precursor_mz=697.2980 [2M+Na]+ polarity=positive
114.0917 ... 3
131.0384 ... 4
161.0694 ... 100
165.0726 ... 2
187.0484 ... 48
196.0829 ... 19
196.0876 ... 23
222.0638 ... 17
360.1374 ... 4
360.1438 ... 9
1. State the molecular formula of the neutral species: C18H19N5O2
2. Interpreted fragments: 222.0638 C11H9N3NaO+; 187.0484 C8H8N2NaO2+; 161.0694 C7H10N2NaO+
3. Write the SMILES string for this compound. Cc1ccn(C)c(=O)c1NC(=O)Nc1ccn(Cc2ccccc2)n1
4. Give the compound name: 3-(1-benzyl-1H-pyrazol-3-yl)-1-(1,4-dimethyl-2-oxo-1,2-dihydropyridin-3-yl)urea
5. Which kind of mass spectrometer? Bruker timsTOF Pro 2
6. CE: 60 eV
7. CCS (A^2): 252.3
